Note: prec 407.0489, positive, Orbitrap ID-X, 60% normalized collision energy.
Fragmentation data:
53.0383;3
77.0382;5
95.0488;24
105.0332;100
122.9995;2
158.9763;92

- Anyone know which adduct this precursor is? [M+H]+
- State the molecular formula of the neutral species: C18H16Cl2N4OS
- Structural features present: amide, thioether, benzene ring, aryl chloride
- Give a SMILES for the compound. Cn1c(CNC(=O)c2ccccc2)nnc1SCc1ccc(Cl)c(Cl)c1
